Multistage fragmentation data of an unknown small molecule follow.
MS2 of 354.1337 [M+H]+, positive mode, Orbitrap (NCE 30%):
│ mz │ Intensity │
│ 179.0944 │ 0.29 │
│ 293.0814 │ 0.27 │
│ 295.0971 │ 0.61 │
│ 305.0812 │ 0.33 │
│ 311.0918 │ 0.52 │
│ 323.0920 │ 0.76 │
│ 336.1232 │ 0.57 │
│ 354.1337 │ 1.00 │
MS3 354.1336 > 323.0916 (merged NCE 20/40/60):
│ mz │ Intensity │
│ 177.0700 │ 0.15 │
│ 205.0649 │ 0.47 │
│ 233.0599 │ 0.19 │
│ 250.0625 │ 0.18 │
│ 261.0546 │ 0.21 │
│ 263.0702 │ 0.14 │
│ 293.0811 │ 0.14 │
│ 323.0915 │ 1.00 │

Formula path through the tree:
C20H20NO5+ -(CH5N)-> C19H15O5+
1. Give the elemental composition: C20H19NO5
2. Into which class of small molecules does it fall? Benzenoids > Indanes > Indanones
3. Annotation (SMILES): COc1cc2c(cc1O)C1(Cc3ccc4c(c3C1=O)OCO4)N(C)CC2
4. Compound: Parfumine
